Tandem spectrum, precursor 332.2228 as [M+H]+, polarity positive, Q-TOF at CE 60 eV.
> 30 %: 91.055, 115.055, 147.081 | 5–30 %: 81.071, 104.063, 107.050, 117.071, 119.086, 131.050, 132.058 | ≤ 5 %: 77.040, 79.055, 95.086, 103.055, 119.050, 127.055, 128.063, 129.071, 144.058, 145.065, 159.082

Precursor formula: C20H30NO3+. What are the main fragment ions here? 147.081 C10H11O+, 132.058 C9H8O+, 131.050 C9H7O+, 119.086 C9H11+, 117.071 C9H9+, 115.055 C9H7+, 107.050 C7H7O+, 91.055 C7H7+. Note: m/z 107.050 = C7H7O+. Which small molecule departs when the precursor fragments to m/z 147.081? C10H19NO2. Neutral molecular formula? C20H29NO3. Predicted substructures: amide; methoxy; benzene ring. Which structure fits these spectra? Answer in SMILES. COc1ccc2c(c1)C(C(=O)NCC1CCCOC1C(C)C)CC2.
